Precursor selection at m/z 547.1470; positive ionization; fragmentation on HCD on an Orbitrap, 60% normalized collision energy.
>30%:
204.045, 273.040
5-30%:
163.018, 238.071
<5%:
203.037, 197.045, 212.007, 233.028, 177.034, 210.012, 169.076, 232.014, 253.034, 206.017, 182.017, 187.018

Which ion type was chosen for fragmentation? [M+H]+
Candidate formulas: C25H22ClF3N6O3 (+0.6 ppm), C16H29F2N8O5PS2 (-2.0 ppm), C33H21ClF2N4 (-4.7 ppm), C23H32FN2O6PS2 (-4.8 ppm); 338 CHNOPSFCl formulas within 5 ppm
Elemental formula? C25H22ClF3N6O3
For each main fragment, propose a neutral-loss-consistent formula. 273.040 C12H9ClF3N2+; 233.028 C12H7ClFN2+; 203.037 C11H8ClN2+
Write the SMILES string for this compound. Cc1ccn(-c2cc(Cl)ccc2C(Oc2cc(-c3ccc(CC(N)C(=O)O)cc3)nc(N)n2)C(F)(F)F)n1
So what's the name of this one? Telotristat
